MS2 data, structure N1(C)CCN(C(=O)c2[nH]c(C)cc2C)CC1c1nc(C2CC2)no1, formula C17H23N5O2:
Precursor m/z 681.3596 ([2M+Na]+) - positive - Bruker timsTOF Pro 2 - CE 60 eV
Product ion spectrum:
[242.127, 100]
[122.060, 33]
[142.069, 7]
[270.157, 5]
[122.069, 4]
[121.071, 4]
[99.095, 4]
